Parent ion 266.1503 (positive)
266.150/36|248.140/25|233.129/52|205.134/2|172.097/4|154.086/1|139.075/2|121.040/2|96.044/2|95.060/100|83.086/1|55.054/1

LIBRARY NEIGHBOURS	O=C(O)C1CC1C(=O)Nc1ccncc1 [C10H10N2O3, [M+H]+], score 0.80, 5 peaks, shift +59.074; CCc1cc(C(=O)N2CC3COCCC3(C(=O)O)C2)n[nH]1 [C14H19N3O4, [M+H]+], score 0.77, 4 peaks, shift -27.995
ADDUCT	[M+H]+
FORMULA	C13H19N3O3
PRECURSOR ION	C13H20N3O3+
FRAGMENTS	248.140 C13H18N3O2+; 233.129 C13H17N2O2+; 95.060 C5H7N2+
SMILES	O=C(CCCCCCC(=O)Nc1cccnc1)NO
NAME	pyroxamide
INSTRUMENT	Orbitrap ID-X
COLLISION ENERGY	NCE 20
